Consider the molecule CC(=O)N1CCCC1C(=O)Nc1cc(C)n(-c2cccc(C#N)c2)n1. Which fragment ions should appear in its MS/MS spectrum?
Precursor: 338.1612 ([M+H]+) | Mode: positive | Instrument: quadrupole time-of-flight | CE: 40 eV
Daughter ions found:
70.0664;100 C4H8N+
112.0765;91 C6H10NO+
140.0710;4 C7H10NO2+
199.0984;13 C11H11N4+
223.0986;25 C13H11N4+
CCS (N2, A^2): 188.8
